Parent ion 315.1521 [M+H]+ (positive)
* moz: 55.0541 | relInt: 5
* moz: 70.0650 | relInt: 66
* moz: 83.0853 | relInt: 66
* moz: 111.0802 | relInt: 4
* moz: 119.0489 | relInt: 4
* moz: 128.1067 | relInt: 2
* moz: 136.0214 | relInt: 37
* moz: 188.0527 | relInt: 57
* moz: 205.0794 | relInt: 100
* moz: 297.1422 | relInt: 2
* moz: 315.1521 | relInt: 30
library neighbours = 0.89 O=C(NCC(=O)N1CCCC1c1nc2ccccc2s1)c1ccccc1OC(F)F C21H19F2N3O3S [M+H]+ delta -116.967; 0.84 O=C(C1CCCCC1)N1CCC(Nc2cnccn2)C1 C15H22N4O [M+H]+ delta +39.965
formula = C18H22N2OS
rdbe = 9
smiles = O=C(C1CCCCC1)N1CCCC1c1nc2ccccc2s1
instrument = Orbitrap ID-X
collision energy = 30% (normalized)
